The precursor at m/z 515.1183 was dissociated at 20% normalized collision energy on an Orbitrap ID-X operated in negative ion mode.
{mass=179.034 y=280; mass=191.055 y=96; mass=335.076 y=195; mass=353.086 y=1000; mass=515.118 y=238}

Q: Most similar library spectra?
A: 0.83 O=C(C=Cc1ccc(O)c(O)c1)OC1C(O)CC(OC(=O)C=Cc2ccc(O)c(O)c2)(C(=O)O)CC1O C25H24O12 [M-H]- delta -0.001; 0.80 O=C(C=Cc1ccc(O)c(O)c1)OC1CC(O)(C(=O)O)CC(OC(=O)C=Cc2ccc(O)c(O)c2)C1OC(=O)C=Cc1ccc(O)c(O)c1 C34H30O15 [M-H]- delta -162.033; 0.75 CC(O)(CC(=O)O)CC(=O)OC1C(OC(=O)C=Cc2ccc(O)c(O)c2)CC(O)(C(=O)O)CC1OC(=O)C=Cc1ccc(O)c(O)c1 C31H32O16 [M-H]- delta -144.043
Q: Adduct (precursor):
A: [M-H]-
Q: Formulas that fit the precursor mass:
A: C29H28Cl2F2S (-0.2 ppm), C19H31ClFN2O7PS (-1.2 ppm), C17H19F3N10O4S (-1.5 ppm), C25H24O12 (-2.3 ppm); 287 CHNOPSFCl formulas within 5 ppm
Q: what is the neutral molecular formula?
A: C25H24O12
Q: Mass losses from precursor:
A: C9H6O3 (a caffeoyl unit) to 353.086
Q: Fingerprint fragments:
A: 191.055 = quinate, 179.034 = caffeate
Q: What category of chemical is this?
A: Organooxygen compounds / Alcohols and polyols
Q: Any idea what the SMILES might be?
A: O=C(C=Cc1ccc(O)c(O)c1)OC1CC(OC(=O)C=Cc2ccc(O)c(O)c2)(C(=O)O)CC(O)C1O
Q: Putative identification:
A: Cynarin
